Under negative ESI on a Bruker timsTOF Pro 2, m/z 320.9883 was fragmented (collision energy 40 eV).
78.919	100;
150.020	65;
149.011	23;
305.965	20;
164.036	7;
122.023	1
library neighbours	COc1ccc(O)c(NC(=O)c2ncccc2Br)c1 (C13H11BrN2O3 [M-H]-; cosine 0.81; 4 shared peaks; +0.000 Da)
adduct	[M-H]-
formula	C13H11BrN2O3
neutral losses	CH3 (a methyl radical) to 305.965
groups	amide; phenol; methoxy; benzene ring; pyridine; aryl bromide
smiles	COc1cccc(NC(=O)c2ccc(Br)cn2)c1O
name	5-bromo-N-(2-hydroxy-3-methoxyphenyl)pyridine-2-carboxamide
